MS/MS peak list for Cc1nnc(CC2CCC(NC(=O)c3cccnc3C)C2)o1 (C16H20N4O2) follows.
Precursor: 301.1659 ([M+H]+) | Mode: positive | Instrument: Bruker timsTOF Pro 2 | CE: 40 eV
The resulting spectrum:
* 84.0816  0.26
* 105.0705  0.09
* 107.0500  0.07
* 119.0501  0.18
* 121.0654  0.04
* 133.0655  0.35
* 138.0923  0.02
* 147.0811  0.09
* 176.1078  0.23
* 178.1233  0.08
* 204.1390  1.00
* 232.1335  0.03
